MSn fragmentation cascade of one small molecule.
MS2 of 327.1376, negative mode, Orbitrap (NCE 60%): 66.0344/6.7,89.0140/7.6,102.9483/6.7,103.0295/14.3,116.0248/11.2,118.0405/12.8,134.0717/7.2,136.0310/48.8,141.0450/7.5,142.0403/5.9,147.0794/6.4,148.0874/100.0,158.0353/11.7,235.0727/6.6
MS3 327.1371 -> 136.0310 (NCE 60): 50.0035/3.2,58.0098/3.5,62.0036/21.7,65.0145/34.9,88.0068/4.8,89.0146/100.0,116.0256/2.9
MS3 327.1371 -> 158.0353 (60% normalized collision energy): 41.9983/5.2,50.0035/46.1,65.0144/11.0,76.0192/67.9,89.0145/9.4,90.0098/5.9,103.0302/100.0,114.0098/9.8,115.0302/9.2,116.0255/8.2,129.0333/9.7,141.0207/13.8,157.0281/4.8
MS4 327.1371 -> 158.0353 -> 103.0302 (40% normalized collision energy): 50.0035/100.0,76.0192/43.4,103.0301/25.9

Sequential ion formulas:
C16H16FN6O- -(C10H13N3O)-> C6H3FN3-
C16H16FN6O- -(C8H12FN3)-> C8H4N3O- -(C2HNO)-> C6H3N2-
adduct: [M-H]-
formula: C16H17FN6O
name: 6-({[(2R,5S)-5-(3-cyclopropyl-1H-1,2,4-triazol-5-yl)oxolan-2-yl]methyl}amino)-5-fluoropyridine-3-carbonitrile
smiles: N#Cc1cnc(NCC2CCC(c3nc(C4CC4)n[nH]3)O2)c(F)c1
